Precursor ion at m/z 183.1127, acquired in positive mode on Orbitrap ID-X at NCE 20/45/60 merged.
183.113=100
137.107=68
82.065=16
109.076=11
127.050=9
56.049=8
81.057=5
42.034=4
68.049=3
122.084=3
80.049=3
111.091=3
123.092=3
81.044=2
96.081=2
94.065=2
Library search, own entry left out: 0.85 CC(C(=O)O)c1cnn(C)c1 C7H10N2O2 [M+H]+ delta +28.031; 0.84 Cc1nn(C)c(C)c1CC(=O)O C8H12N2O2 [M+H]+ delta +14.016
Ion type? [M+H]+
Monoisotopic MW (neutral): 182.1055
Formula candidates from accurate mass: C9H14N2O2 (-0.6 ppm), C4H15ClN6 (+4.1 ppm)
What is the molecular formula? C9H14N2O2
Which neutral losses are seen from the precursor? CH2O2 (formic acid (or H2O + CO)) to 137.107
Q: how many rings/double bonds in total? 4
Give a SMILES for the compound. Cc1nn(C)c(C)c1C(C)C(=O)O
